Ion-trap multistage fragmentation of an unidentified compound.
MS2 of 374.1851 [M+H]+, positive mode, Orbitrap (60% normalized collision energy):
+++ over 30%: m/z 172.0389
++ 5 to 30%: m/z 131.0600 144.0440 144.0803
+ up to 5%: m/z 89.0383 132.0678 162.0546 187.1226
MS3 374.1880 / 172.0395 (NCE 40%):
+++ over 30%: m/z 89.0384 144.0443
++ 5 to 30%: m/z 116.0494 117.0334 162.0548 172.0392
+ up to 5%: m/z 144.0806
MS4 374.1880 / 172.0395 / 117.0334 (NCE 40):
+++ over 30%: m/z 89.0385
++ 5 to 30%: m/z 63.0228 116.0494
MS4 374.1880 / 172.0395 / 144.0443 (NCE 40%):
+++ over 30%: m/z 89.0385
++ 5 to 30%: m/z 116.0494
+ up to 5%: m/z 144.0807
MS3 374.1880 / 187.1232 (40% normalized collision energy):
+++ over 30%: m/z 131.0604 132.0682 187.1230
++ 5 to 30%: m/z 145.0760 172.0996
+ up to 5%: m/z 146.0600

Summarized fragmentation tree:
C23H24N3O2+, minus C13H18N2 gives C10H6NO2+, minus C2HNO gives C8H5O+
C23H24N3O2+, minus C13H18N2 gives C10H6NO2+, minus CO gives C9H6NO+
C23H24N3O2+, minus C11H9NO2 gives C12H15N2+
What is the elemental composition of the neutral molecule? C23H23N3O2. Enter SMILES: CC(C)n1cc(C(=O)NCCc2c[nH]c3ccccc23)c2ccccc2c1=O.
